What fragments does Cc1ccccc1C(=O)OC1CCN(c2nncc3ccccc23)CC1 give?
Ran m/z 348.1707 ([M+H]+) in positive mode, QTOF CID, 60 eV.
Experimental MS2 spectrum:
m/z: 91.055, height: 0.653; m/z: 102.034, height: 0.094; m/z: 103.042, height: 0.044; m/z: 103.055, height: 0.033; m/z: 104.050, height: 0.039; m/z: 116.050, height: 0.031; m/z: 119.050, height: 0.179; m/z: 129.045, height: 0.240; m/z: 130.054, height: 0.100; m/z: 131.061, height: 0.229; m/z: 141.046, height: 0.031; m/z: 157.077, height: 0.021; m/z: 158.072, height: 1.000; m/z: 170.072, height: 0.052; m/z: 184.088, height: 0.159
Ion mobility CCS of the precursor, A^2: 185.7
